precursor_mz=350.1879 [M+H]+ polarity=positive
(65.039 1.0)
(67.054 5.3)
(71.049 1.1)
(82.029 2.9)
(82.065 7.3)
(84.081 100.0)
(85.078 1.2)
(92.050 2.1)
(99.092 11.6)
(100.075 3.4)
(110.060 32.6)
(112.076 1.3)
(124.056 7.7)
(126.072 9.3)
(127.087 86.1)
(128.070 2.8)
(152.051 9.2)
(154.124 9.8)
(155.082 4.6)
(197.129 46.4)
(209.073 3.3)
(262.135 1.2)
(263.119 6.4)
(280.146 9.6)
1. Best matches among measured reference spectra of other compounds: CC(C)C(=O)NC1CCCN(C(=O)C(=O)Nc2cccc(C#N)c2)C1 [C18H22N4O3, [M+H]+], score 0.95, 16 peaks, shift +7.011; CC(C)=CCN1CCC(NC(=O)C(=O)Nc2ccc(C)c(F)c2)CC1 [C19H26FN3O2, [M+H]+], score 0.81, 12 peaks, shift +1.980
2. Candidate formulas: C20H28ClNO2 (-0.7 ppm), C18H24FN3O3 (+1.3 ppm), C18H24F5N (-6.5 ppm), C16H32NO3PS (-9.8 ppm); 38 CHNOPSFCl formulas within 10 ppm
3. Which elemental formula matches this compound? C18H24FN3O3
4. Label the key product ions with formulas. 127.087 C6H11N2O+; 110.060 C6H8NO+; 84.081 C5H10N+
5. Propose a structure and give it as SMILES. Cc1ccc(F)c(NC(=O)C(=O)N2CCCC(NC(=O)C(C)C)C2)c1
6. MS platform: Bruker timsTOF Pro 2
7. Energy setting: 40 eV
8. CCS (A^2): 186.1
